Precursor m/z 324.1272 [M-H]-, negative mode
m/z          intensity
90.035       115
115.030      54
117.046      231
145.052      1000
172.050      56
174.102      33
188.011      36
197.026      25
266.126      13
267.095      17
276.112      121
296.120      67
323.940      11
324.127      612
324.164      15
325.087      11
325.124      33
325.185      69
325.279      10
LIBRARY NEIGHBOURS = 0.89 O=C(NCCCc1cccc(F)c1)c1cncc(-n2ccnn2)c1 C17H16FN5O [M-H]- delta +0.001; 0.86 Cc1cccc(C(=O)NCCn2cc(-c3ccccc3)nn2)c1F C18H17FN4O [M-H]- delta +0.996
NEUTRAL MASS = 325.1339
CANDIDATE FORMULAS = C17H16FN5O (+1.8 ppm), C13H21F2NO6 (+2.4 ppm), C9H20FN7O3S (+3.8 ppm), C13H24FNO5S (-4.4 ppm); 39 CHNOPSFCl formulas within 10 ppm
FORMULA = C17H16FN5O
SMILES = n1(-c2cncc(C(=O)NCC(C)c3ccc(F)cc3)c2)ccnn1
INSTRUMENT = Bruker timsTOF Pro 2
COLLISION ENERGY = stepped 20/40/60 eV
CCS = 186.3
